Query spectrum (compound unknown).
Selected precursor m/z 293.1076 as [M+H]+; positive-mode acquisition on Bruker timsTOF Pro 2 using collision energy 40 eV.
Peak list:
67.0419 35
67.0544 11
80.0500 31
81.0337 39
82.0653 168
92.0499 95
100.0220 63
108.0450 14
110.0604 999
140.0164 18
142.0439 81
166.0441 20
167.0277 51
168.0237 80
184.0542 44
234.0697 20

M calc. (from [M+H]+): 293.1076 - 1.0073 = 292.1003 Da
Only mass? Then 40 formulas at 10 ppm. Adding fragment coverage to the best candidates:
C10H17FN4O3S -0.7 ppm, 100%
C13H16N4O2S +3.2 ppm, 100%
C8H17ClN8S +6.1 ppm, 100%
Fragment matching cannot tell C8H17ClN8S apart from C13H16N4O2S; the correct formula is C13H16N4O2S (+3.2 ppm, RDBE 8).
Breaking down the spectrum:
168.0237 C6H6N3OS+, loss of C7H11NO
142.0439 C5H8N3S+, loss of C8H9NO2
110.0604 C6H8NO+, loss of C7H9N3OS
92.0499 C6H6N+, loss of C7H11N3O2S
82.0653 C5H8N+, loss of C8H9N3O2S
81.0337 C5H5O+, loss of C8H12N4OS
80.0500 C5H6N+, loss of C8H11N3O2S
67.0419 C4H5N+, loss of C9H12N3O2S
Putative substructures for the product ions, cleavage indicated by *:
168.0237 *C(=O)Nc1nc(C2CC2)ns1
142.0439 *Nc1nc(C2CC2)ns1
82.0653 *N1CC2CC2(*)C1
80.0500 *N1CC2CC2(*)C1
The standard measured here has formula C13H16N4O2S and structure c1(NC(=O)C23CC2CN(C(C)=O)C3)nc(C2CC2)ns1.
